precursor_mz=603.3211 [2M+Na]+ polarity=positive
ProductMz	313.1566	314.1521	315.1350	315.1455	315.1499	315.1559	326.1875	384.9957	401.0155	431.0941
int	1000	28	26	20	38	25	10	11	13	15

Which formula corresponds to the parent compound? C13H26N2O3S. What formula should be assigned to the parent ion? C26H52N4NaO6S2+. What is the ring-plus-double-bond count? 2. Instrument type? Bruker timsTOF Pro 2. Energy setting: 20 eV. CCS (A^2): 240.8.
